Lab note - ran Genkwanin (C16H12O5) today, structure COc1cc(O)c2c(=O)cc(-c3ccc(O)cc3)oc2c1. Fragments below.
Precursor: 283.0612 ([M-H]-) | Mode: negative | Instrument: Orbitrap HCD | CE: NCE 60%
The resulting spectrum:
63.024 27 C5H3-
65.003 15
83.013 16
107.013 33
117.034 54 C8H5O-
148.016 11 C8H4O3-
149.996 8
151.003 27 C7H3O4-
171.045 9
172.053 7
211.039 29
212.047 7
239.034 36 C14H7O4-
240.042 29 C14H8O4-
267.029 14 C15H7O5-
268.037 100 C15H8O5-
